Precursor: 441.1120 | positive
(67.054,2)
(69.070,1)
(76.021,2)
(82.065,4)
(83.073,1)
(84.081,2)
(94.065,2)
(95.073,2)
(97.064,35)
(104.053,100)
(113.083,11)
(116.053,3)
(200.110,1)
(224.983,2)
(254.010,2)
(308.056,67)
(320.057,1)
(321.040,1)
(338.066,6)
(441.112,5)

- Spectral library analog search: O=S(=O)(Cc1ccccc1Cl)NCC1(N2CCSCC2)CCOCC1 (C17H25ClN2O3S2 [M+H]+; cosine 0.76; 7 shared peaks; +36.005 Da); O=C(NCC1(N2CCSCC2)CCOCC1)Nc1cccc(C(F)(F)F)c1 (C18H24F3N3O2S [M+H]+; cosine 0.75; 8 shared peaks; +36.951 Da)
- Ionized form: [M+H]+
- Suggest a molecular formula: C17H23F3N2O4S2
- Give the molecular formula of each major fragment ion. 338.066 C13H15F3NO4S+; 308.056 C12H13F3NO3S+; 113.083 C6H11NO+; 104.053 C4H10NS+; 97.064 C6H9O+
- Which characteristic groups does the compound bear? tertiary amine, sulfonamide, thioether, benzene ring, trifluoromethyl
- In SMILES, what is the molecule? O=S(=O)(NCC1(N2CCSCC2)CCOCC1)c1ccccc1OC(F)(F)F
- Which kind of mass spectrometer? Orbitrap ID-X
- Collision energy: NCE 30%
